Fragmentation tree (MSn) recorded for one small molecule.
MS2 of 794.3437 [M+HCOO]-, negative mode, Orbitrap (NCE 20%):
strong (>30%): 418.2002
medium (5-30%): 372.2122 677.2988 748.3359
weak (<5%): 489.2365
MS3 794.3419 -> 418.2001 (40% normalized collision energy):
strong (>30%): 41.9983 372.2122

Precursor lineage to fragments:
C40H52N5O10S- -(C22H20N2O4)-> C18H32N3O6S-
Based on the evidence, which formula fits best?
C39H51N5O8S
Structure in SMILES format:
O=C(CCCCC1SCC2NC(=O)NC21)NCCOCCOCCOCCOCCC(=O)NCCC(=O)N1Cc2ccccc2C#Cc2ccccc21
Which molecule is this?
DBCO-PEG4-Biotin
